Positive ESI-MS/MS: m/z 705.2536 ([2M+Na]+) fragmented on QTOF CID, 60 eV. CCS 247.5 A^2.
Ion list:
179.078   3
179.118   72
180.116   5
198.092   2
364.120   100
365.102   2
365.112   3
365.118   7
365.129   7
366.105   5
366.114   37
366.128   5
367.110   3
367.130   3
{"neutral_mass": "341.1306", "formula": "C16H21ClFN3O2", "smiles": "CNC(=O)CC1CCN(C(=O)NCc2ccc(Cl)cc2F)CC1"}
